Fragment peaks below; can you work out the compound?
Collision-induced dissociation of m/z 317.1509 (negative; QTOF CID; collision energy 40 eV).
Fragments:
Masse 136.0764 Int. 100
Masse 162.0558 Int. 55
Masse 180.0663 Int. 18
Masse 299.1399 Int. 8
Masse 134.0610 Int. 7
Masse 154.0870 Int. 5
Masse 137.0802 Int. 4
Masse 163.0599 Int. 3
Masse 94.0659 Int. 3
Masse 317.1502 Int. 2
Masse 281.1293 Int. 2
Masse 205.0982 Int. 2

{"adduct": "[M-H]-", "formula": "C17H22N2O4", "groups": "carboxylic acid; amide; pyridine", "smiles": "Cc1cc(C)c(CC(=O)NC2CC3CC(C(=O)O)CC32)c(=O)[nH]1"}
